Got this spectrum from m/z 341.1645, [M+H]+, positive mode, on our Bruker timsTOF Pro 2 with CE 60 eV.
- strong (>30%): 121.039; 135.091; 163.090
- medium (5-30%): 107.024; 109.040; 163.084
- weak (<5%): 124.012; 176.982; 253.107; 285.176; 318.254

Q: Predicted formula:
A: C15H24N4O3S
Q: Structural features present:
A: amide, sulfonamide, pyrrolidine, imidazole
Q: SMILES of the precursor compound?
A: CC1CCn2cc(C(=O)N3CC(C)C(CS(N)(=O)=O)C3)nc2C1
